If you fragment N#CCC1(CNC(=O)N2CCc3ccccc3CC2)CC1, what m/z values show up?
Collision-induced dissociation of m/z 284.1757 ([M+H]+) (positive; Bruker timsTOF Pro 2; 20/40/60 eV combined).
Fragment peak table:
#mz | intensity | Ion
148.1130 | 100 | C10H14N+
284.1767 | 55 | C17H22N3O+
91.0555 | 46 | C7H7+
131.0864 | 45 | C10H11+
119.0867 | 36 | C9H11+
174.0921 | 30 | C11H12NO+
116.0628 | 14 | C9H8+
129.0709 | 12 | C10H9+
